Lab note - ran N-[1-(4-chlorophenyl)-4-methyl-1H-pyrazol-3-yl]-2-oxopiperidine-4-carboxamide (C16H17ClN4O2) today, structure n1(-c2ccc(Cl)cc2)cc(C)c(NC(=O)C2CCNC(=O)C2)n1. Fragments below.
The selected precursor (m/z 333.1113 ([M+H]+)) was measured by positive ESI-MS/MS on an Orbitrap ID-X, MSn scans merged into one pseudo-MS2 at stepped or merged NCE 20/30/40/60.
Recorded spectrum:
picco 44.050 int. 8 = C2H6N+
picco 55.018 int. 10 = C3H3O+
picco 55.054 int. 24 = C4H7+
picco 70.065 int. 5 = C4H8N+
picco 98.060 int. 20 = C5H8NO+
picco 99.000 int. 4
picco 126.010 int. 7
picco 126.055 int. 37 = C6H8NO2+
picco 130.065 int. 15
picco 131.073 int. 8
picco 132.068 int. 5
picco 145.076 int. 5
picco 146.084 int. 5
picco 155.060 int. 7 = C10H7N2+
picco 164.026 int. 7
picco 191.037 int. 6 = C10H8ClN2+
picco 208.064 int. 100 = C10H11ClN3+
picco 287.106 int. 11 = C15H16ClN4+
picco 315.101 int. 9 = C16H16ClN4O+
picco 333.112 int. 13 = C16H18ClN4O2+
